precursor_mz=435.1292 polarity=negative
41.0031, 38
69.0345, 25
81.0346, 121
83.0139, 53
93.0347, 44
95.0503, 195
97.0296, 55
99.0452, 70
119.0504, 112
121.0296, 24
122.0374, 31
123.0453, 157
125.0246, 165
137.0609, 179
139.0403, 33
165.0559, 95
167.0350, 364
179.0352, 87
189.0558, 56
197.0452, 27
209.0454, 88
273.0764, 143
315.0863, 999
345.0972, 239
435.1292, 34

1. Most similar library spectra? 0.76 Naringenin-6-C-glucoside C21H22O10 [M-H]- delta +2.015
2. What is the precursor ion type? [M-H]-
3. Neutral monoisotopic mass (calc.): 436.1369
4. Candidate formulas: C21H24O10 (-1.1 ppm), C15H25N4O9P (+1.3 ppm), C21H20F4N4S (+4.6 ppm); 127 CHNOPSFCl formulas within 5 ppm
5. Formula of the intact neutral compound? C21H24O10
6. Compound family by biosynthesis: Shikimates and Phenylpropanoids; Flavonoids
7. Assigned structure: O=C(CCc1ccc(O)cc1)c1c(O)cc(O)c(C2OC(CO)C(O)C(O)C2O)c1O
8. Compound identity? Nothofagin
9. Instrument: Orbitrap ID-X, MSn scans merged into one pseudo-MS2
10. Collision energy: NCE 20/30/40/60 merged
